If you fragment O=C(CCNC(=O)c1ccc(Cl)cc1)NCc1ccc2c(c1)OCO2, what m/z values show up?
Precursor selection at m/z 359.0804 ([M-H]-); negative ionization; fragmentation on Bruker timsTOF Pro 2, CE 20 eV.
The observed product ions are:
Peak m/z|Int.|annotation
359.081|1.000|C18H16ClN2O4-
154.007|0.794|C7H5ClNO-
204.067|0.226|C11H10NO3-
192.066|0.098|C10H10NO3-
